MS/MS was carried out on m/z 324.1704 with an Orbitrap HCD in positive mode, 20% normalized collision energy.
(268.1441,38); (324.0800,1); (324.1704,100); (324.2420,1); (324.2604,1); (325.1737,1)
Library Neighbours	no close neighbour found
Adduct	[M+H]+
Candidate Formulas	C19H21N3O2 (-0.8 ppm), C10H23FN7O2P (-1.1 ppm), C11H23ClFN7O (-1.7 ppm), C14H21F4N3O (+3.2 ppm), C13H27Cl2N5 (-3.8 ppm); 14 CHNOPSFCl formulas within 5 ppm
Formula	C19H21N3O2
Precursor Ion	C19H22N3O2+
Fragments	268.1441 C16H18N3O+
Smiles	CCC(=O)N=c1n(C)c2ccccc2n1CCOc1ccccc1
